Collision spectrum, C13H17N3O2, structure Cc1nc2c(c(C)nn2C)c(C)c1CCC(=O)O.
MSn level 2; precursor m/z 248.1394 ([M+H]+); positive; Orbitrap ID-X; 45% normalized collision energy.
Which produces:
dominant, 30-100%: [174.1027 [C10H12N3+]; 188.1183 [C11H14N3+]; 189.1260 [C11H15N3+]; 248.1393 [C13H18N3O2+]]
intermediate, 5-30%: [175.1105 [C10H13N3+]; 230.1290 [C13H16N3O+]]
minor, 0-5%: [146.0965; 176.1185 [C10H14N3+]; 202.1339 [C12H16N3+]]
